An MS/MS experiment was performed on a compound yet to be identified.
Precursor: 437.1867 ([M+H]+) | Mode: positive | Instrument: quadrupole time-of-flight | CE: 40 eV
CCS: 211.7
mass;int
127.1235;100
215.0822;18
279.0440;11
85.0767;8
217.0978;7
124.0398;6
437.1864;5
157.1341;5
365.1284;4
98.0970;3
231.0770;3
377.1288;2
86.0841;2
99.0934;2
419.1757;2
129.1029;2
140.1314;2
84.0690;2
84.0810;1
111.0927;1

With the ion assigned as [M+H]+, the free molecule has mass 437.1867 - 1.0073 = 436.1794.
At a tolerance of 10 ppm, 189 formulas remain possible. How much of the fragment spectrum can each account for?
C28H24N2O3 +1.7 ppm, 100%
C20H34ClFN2OS2 +2.1 ppm, 100%
C20H28N4O5S +3.2 ppm, 100%
C20H28N4O5S or C28H24N2O3? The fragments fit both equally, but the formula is C20H28N4O5S (+3.2 ppm, RDBE 9).
Candidate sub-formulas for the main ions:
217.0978 C12H13N2O2+, loss of C8H16N2O3S
215.0822 C12H11N2O2+, loss of C8H18N2O3S
127.1235 C7H15N2+, loss of C13H14N2O5S
124.0398 C6H6NO2+, loss of C14H23N3O3S
85.0767 C4H9N2+, loss of C16H20N2O5S
Identified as CCC(CO)N1CCN(S(=O)(=O)c2ccc(NC(=O)c3oc(C)nc3C)cc2)CC1 (molecular formula C20H28N4O5S).
Chiral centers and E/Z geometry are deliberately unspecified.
